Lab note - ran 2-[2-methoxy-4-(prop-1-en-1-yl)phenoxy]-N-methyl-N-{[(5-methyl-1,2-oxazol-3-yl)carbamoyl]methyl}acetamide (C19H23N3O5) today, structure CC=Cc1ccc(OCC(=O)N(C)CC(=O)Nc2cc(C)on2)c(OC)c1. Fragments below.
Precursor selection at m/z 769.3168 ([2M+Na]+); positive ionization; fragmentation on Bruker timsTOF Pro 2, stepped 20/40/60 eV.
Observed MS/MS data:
Tall, >30%	396.154 [C19H23N3NaO5+]
Medium, 5-30%	192.075 [C7H11N3NaO2+]
Short, <5%	186.066 190.060 [C7H9N3NaO2+]
Ion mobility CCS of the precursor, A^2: 272.5
